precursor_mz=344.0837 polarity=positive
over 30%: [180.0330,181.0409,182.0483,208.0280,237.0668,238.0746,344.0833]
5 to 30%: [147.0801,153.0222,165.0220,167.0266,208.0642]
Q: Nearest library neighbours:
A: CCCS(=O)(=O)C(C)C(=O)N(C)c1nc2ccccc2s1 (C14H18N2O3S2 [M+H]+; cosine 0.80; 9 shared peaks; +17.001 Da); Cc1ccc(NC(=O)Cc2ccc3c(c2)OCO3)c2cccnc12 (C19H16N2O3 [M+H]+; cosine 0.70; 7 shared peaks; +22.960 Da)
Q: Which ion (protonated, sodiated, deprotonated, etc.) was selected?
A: [M+H]+
Q: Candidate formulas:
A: C14H18ClN3O3S (+2.0 ppm), C9H19Cl2N7OS (+4.5 ppm), C14H12F3N3O4 (-4.6 ppm); 98 CHNOPSFCl formulas within 10 ppm
Q: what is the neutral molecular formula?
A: C14H18ClN3O3S
Q: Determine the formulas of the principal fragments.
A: 238.0746 C11H13ClN3O+; 182.0483 C8H9ClN3+; 180.0330 C8H7ClN3+
Q: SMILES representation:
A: CC(C)S(=O)(=O)C(C)C(=O)Nc1nc2cc(Cl)ccc2n1C
Q: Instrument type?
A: Bruker timsTOF Pro 2
Q: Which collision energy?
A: stepped 20/40/60 eV
Q: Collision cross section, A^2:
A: 177.7
